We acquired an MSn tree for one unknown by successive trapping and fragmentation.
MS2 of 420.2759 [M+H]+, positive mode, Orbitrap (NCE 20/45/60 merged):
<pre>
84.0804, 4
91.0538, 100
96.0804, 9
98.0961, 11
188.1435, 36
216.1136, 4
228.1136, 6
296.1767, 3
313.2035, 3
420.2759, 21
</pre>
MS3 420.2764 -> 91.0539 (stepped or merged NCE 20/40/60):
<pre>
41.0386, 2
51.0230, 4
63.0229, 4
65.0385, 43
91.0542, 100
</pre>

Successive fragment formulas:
C25H34N5O+ -(C18H27N5O)-> C7H7+
Based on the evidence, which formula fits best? C25H33N5O. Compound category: Benzylpiperidines. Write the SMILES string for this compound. c1c(C(=N)N)cccc1N1CC(C)CN(CC2CCN(Cc3ccccc3)CC2)C1=O.
